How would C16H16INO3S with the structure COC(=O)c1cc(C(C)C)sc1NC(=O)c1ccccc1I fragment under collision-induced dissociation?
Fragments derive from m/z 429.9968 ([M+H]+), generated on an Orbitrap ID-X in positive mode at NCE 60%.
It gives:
over 30%: 230.9295 [C7H4IO+], 94.0405 | 5 to 30%: 104.0248 [C7H4O+], 76.0301 [C6H4+] | up to 5%: 220.9447, 202.9343 [C6H4I+]
